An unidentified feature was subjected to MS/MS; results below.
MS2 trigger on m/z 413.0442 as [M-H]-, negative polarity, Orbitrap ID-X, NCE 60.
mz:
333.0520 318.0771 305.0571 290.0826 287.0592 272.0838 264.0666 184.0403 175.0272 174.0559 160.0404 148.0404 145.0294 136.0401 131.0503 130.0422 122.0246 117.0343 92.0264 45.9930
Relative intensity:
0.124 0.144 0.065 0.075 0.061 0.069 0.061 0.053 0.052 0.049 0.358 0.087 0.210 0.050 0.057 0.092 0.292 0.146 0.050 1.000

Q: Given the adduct [M-H]-, what is the neutral mass? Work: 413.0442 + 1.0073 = 414.0515 Da.
Of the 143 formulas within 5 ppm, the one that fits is C19H14N2O7S (-1.7 ppm, RDBE 14).
Consistent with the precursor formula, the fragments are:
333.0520 C18H9N2O5-, loss of CH4O2S
318.0771 C19H12NO4-, loss of HNO3S
160.0404 C9H6NO2-, loss of C10H7NO5S
145.0294 C9H5O2-, loss of C10H8N2O5S
122.0246 C6H4NO2-, loss of C13H9NO5S
117.0343 C8H5O-, loss of C11H8N2O6S
45.9930 NO2-, loss of C19H13NO5S
All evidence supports C19H14N2O7S with the connectivity O=C1C(=Cc2ccc([N+](=O)[O-])cc2)CS(=O)(=O)CC1=Cc1ccc([N+](=O)[O-])cc1.
Alternative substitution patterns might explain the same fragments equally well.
